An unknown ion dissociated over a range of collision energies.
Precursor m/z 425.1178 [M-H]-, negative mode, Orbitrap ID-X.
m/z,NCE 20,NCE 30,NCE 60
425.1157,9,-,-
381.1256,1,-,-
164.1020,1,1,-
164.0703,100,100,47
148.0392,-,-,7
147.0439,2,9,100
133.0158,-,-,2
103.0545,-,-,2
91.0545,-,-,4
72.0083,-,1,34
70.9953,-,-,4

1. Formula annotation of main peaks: 147.0439 C9H7O2-, 72.0083 C2H2NO2-
2. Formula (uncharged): C22H22N2O5S
3. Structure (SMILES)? COc1cccc(-c2nc(CC(=O)NC(Cc3ccccc3)C(=O)O)cs2)c1OC
